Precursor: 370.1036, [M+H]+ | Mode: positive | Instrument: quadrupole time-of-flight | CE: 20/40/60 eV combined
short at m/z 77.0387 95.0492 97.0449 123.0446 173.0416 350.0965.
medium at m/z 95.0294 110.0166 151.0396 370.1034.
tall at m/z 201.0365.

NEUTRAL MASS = 369.0959
FRAGMENTS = 151.0396 C8H7O3+; 123.0446 C7H7O2+; 77.0387 C6H5+
FORMULA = C16H17F2N3O3S
RDBE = 9
GROUPS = amide; methoxy; aniline nitrogen; benzene ring; piperazine; thiazole
SMILES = O(C)c1ccc(C(=O)N2CCN(c3nccs3)CC2)cc1OC(F)F
